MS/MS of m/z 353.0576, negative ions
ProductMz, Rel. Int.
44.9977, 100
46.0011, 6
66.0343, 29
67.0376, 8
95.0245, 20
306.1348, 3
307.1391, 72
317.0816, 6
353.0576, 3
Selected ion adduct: [M+Cl]-
What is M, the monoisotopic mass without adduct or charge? 318.0884
State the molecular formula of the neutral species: C15H15ClN4O2
Any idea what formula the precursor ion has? C15H15Cl2N4O2-
What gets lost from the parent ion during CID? ClH (hydrogen chloride) to 317.0816
Total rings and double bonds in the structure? 10
Proposed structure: O=C(Nc1ccc(Cl)cc1)N1CCC(Oc2ccncn2)C1
MS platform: Orbitrap ID-X
Collision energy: NCE 15/20/60 merged
